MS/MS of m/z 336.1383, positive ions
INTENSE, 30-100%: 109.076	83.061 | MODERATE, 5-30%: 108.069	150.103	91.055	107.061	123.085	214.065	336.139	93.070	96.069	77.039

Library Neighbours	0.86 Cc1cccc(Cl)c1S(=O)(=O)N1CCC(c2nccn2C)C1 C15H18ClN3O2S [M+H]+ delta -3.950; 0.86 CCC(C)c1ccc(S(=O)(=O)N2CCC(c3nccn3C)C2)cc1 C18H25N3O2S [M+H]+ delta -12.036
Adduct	[M+H]+
Formula	C16H21N3O3S
Smiles	COc1ccc(C)cc1S(=O)(=O)N1CCC(c2nccn2C)C1
Instrument	Bruker timsTOF Pro 2
Collision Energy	40 eV
Ccs	176.5
